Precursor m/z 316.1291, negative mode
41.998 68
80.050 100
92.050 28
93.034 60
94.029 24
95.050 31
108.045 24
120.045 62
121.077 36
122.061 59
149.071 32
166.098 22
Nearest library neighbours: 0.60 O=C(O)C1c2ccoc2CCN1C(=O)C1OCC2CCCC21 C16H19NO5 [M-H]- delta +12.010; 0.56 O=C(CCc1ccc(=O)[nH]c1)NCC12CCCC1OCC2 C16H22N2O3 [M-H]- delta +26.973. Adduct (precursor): [M-H]-. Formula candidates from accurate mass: C9H16FN9O3 (+1.1 ppm), C16H19N3O4 (-3.7 ppm), C12H15N9O2 (+4.7 ppm); 18 CHNOPSFCl formulas within 5 ppm. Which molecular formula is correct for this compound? C16H19N3O4. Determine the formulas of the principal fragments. 122.061 C7H8NO-, 120.045 C7H6NO-, 93.034 C6H5O-, 80.050 C5H6N-, 41.998 CNO-. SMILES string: Cc1nn(C)cc1CCC(=O)N1CCc2occc2C1C(=O)O. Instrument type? Orbitrap ID-X. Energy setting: NCE 60.
